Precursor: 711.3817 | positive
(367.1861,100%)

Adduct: [2M+Na]+
Formula: C17H24N6O2
Fragments: 367.1861 C17H24N6NaO2+
Instrument: Bruker timsTOF Pro 2
Collision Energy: 40 eV
Ccs: 261.6
